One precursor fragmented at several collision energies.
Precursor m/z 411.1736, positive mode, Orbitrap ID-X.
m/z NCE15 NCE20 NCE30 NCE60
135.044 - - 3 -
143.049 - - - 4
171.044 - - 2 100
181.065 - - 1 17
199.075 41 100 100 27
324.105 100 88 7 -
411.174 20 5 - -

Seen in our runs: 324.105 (C19H18NO2S+) tops the low-energy scan, 171.044 (C11H7O2+) tops the high-energy scan.
Precursor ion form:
[M+H]+
What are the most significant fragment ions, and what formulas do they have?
324.105 C19H18NO2S+, 199.075 C13H11O2+, 181.065 C13H9O+, 171.044 C11H7O2+
Which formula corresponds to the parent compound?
C23H26N2O3S
Write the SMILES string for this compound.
CCOc1ccc2ccccc2c1C(=O)NCC(c1cccs1)N1CCOCC1
